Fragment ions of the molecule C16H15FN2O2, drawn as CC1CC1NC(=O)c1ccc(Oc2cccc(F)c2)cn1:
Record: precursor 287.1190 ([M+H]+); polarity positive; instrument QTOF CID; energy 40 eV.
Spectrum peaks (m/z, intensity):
#mass/charge,norm. int.,Annotation
95.0299,3,C6H4F+
133.0453,82,
140.0504,13,
158.0404,3,C10H5FN+
160.0563,14,C10H7FN+
161.0405,4,
170.0408,3,C11H5FN+
188.0512,100,C11H7FNO+
206.0617,11,
215.0621,3,C12H8FN2O+
